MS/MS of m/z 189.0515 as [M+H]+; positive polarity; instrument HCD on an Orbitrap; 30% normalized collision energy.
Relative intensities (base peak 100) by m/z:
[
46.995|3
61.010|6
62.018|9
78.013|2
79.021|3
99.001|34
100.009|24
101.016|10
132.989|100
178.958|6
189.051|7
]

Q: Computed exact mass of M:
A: 188.0442
Q: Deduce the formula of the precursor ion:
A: C7H13N2S2+
Q: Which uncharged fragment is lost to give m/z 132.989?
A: C4H8
Q: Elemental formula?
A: C7H12N2S2
Q: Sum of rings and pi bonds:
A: 3
Q: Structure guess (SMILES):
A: CCC(C)SSc1ncc[nH]1
